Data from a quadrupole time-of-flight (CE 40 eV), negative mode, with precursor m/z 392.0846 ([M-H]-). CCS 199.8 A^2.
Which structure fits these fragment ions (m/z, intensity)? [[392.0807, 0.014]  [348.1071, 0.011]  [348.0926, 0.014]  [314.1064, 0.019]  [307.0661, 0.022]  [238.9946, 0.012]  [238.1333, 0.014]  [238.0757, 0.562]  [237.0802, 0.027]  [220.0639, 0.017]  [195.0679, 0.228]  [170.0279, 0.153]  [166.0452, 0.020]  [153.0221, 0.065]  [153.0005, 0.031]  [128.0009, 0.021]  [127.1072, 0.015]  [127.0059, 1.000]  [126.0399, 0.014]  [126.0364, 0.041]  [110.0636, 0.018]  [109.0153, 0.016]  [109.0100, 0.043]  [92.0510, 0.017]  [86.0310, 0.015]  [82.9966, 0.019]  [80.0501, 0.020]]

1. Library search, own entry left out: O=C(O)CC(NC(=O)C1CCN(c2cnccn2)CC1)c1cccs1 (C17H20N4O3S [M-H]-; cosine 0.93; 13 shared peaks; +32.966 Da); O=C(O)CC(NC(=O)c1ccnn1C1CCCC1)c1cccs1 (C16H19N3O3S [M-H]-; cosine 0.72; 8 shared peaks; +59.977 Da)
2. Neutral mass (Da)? 393.0914
3. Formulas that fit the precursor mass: C18H20ClN3O3S (+1.2 ppm), C27H11N3O (+4.2 ppm), C13H18ClF2N7OS (-8.0 ppm), C14H15F4N5O2S (+9.2 ppm); 167 CHNOPSFCl formulas within 10 ppm
4. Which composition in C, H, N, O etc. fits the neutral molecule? C18H20ClN3O3S
5. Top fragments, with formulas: 238.0757 C11H13ClN3O-; 195.0679 C10H12ClN2-; 170.0279 C7H8NO2S-; 153.0221 C7H6ClN2-; 127.0059 C5H4ClN2-
6. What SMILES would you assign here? O=C(O)CC(NC(=O)C1CCN(c2ccc(Cl)cn2)CC1)c1cccs1
